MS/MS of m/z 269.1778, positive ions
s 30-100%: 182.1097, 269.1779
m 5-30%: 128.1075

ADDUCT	[M+H]+
CANDIDATE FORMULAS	C15H25ClN2 (-0.4 ppm), C13H21FN4O (+2.2 ppm), C11H26FN2O2P (-4.0 ppm), C12H26ClFN2O (-4.6 ppm); 9 CHNOPSFCl formulas within 10 ppm
FORMULA	C13H21FN4O
FRAGMENTS	182.1097 C9H13FN3+; 128.1075 C7H14NO+
RDBE	5
SMILES	c1(CC)ncnc(NC(C)CN2CCOCC2)c1F
INSTRUMENT	Bruker timsTOF Pro 2
COLLISION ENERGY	20 eV
CCS	160.8
